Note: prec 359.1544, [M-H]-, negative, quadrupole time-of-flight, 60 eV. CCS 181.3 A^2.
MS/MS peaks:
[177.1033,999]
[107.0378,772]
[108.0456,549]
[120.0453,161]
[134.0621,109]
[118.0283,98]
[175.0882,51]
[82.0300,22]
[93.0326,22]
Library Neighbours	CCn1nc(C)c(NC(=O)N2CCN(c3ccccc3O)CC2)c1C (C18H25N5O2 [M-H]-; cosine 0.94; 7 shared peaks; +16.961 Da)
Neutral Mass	360.1620
Formula	C18H24N4O2S
Precursor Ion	C18H23N4O2S-
Fragments	177.1033 C10H13N2O-, 134.0621 C8H8NO-, 120.0453 C7H6NO-, 118.0283 C7H4NO-, 108.0456 C6H6NO-
Smiles	CCc1cnc(CCNC(=O)N2CCN(c3ccccc3O)CC2)s1
